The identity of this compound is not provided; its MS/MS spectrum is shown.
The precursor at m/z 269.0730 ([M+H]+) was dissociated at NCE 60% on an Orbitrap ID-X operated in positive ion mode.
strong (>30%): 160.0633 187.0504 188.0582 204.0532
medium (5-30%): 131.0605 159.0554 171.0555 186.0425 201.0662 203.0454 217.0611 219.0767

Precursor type [M+H]+; M(neutral) = 269.0730 - 1.0073 = 268.0657 Da.
Got 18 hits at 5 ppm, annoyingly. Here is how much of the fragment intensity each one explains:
C12H10F2N2O3 -0.8 ppm, 100%
C7H11ClF2N6O +2.4 ppm, 68%
C15H9FN2O2 +3.4 ppm, 68%
m/z 204.0532 is explained by C12H10F2N2O3 as C10H8N2O3+; no subformula of C15H9FN2O2 matches it.
Record: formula C12H10F2N2O3; mass accuracy -0.8 ppm; RDBE 8; chosen by fragment support.
Annotated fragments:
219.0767 C11H11N2O3+, loss of CF2
217.0611 C11H9N2O3+, loss of CH2F2
204.0532 C10H8N2O3+, loss of C2H3F2
203.0454 C10H7N2O3+, loss of C2H4F2
201.0662 C11H9N2O2+, loss of CH2F2O
188.0582 C10H8N2O2+, loss of C2H3F2O
187.0504 C10H7N2O2+, loss of C2H4F2O
160.0633 C9H8N2O+, loss of C3H3F2O2
159.0554 C9H7N2O+, loss of C3H4F2O2
Structural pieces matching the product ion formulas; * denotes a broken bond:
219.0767 *Oc1ccc(-c2ccc(=O)[nH]n2)cc1OC
217.0611 *Oc1ccc(-c2ccc(=O)[nH]n2)cc1OC
204.0532 *Oc1ccc(-c2ccc(=O)[nH]n2)cc1O*
203.0454 *Oc1ccc(-c2ccc(=O)[nH]n2)cc1O*
What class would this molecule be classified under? Diazines / Pyridazines and derivatives
These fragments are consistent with zardaverine, C12H10F2N2O3 (COc1cc(-c2ccc(=O)[nH]n2)ccc1OC(F)F).
